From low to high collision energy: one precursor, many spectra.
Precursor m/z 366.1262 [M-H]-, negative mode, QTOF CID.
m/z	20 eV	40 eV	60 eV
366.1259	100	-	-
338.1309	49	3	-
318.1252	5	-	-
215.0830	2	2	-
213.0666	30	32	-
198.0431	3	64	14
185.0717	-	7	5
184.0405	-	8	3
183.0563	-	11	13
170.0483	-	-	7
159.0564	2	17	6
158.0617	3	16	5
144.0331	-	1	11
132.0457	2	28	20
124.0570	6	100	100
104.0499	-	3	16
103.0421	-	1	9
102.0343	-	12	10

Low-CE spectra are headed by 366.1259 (C20H17FN3O3-); high-CE spectra are headed by 124.0570 (C7H7FN-).
Major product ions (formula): 338.1309 C19H17FN3O2-, 213.0666 C12H9N2O2-, 198.0431 C11H6N2O2-, 183.0563 C11H7N2O-, 159.0564 C9H7N2O-, 158.0617 C10H8NO-, 144.0331 C8H4N2O-, 132.0457 C8H6NO-. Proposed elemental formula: C20H18FN3O3. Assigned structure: Cc1ccc(F)c(NC(=O)C23CCC(=O)N2c2ccccc2C(=O)N3C)c1.
